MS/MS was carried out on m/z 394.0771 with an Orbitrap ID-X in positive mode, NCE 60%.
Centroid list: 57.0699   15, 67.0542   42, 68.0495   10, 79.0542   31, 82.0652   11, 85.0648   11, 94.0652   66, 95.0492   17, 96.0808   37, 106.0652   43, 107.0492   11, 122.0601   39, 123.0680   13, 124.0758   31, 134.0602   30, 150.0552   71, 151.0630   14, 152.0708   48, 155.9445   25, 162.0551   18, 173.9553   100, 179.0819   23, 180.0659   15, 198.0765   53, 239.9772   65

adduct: [M+H]+
formula: C17H20BrN3O3
groups: amide, pyridine, aryl bromide
smiles: CC(C)N(C(=O)c1coc(C2CCOCC2)n1)c1ccc(Br)cn1
